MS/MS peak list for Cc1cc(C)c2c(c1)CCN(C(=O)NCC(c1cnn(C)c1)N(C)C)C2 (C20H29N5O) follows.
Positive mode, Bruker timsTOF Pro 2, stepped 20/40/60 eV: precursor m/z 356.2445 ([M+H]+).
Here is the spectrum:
(188.1075,100%)
(311.1872,72%)
(170.0970,43%)
(173.0840,21%)
(145.1017,17%)
(130.0725,11%)
(155.0731,9%)
(133.1015,8%)
(143.0845,6%)
(162.1278,5%)
(128.0622,5%)
(105.0701,5%)
